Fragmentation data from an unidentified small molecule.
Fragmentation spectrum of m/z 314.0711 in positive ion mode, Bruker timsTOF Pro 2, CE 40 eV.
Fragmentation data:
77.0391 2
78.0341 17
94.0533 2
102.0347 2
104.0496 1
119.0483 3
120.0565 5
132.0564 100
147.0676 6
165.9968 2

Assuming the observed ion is [M+H]+, M is 314.0711 - 1.0073 = 313.0638 Da.
With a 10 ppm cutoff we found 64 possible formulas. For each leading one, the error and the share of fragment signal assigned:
C8H10F3N5O5 +1.3 ppm, 100%
C14H11N5O2S +1.5 ppm, 100%
C11H9F6N3O -3.7 ppm, 100%
Same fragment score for C14H11N5O2S and C8H10F3N5O5; reported formula C14H11N5O2S (error +1.5 ppm, RDBE 12).
Fragment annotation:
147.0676 C7H7N4+, loss of C7H5NO2S
132.0564 C7H6N3+, loss of C7H6N2O2S
120.0565 C6H6N3+, loss of C8H6N2O2S
Here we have 2-cyano-N-({[1,2,4]triazolo[4,3-a]pyridin-3-yl}methyl)benzene-1-sulfonamide, C14H11N5O2S, whose SMILES is n1nc2ccccn2c1CNS(=O)(=O)c1ccccc1C#N.
